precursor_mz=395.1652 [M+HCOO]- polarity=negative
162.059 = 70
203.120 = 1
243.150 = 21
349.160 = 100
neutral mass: 350.1664
formula: C18H26N2O3S
fragments: 349.160 C18H25N2O3S-, 243.150 C15H19N2O-, 162.059 C6H12NO2S-
rdbe: 7
smiles: CC(NC(=O)N1CC(C)S(=O)(=O)C(C)C1)c1cccc(C2CC2)c1
instrument: Bruker timsTOF Pro 2
collision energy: 20 eV
ccs: 193.7
